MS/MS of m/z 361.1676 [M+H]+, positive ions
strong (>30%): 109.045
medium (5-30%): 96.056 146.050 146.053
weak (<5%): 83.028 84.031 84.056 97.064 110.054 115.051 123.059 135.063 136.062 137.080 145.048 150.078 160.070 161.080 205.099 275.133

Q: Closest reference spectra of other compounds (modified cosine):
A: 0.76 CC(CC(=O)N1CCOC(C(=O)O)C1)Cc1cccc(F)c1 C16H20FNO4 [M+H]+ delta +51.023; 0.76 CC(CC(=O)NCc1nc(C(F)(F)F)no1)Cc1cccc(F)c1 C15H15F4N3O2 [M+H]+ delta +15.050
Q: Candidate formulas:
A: C18H21FN4O3 (+1.5 ppm), C9H26FN8O2PS (-5.0 ppm), C18H30ClO3P (-5.0 ppm); 76 CHNOPSFCl formulas within 10 ppm
Q: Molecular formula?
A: C18H21FN4O3
Q: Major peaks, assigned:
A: 146.053 C10H7F+; 109.045 C7H6F+
Q: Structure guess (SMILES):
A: Cc1nnc2n1CC(C(=O)O)N(C(=O)CC(C)Cc1cccc(F)c1)C2
Q: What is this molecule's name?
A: 7-[4-(3-fluorophenyl)-3-methylbutanoyl]-3-methyl-5H,6H,7H,8H-[1,2,4]triazolo[4,3-a]pyrazine-6-carboxylic acid
Q: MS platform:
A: Bruker timsTOF Pro 2
Q: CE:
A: 60 eV
Q: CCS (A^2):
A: 175.6
